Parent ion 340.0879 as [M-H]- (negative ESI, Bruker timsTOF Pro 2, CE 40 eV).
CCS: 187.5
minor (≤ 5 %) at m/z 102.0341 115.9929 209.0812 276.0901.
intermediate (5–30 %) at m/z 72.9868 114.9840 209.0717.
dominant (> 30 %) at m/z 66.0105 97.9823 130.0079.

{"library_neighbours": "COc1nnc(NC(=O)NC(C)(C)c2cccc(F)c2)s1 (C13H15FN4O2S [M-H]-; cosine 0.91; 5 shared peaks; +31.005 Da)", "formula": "C16H15N5O2S", "precursor_ion": "C16H14N5O2S-", "smiles": "COc1nnc(NC(=O)NC(c2ccccc2)c2ccncc2)s1"}
